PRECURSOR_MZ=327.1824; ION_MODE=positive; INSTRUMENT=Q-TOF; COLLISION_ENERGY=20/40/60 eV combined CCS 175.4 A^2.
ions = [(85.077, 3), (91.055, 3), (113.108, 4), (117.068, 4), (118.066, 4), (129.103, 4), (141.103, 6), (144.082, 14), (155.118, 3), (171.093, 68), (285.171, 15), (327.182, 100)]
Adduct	[M+H]+
Neutral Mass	326.1743
Precursor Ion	C18H23N4O2+
Fragments	285.171 C16H21N4O+, 171.093 C11H11N2+, 155.118 C8H15N2O+, 141.103 C7H13N2O+, 129.103 C6H13N2O+, 113.108 C6H13N2+, 85.077 C4H9N2+
Neutral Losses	C2H2O (ketene) to 285.171
Formula	C18H22N4O2
Rdbe	10
Groups	amide; benzene ring; piperazine; pyrazole
Smiles	CC(=O)N1CCN(C(=O)C(C)n2cc(-c3ccccc3)cn2)CC1
Name	1-(4-acetylpiperazin-1-yl)-2-(4-phenyl-1H-pyrazol-1-yl)propan-1-one
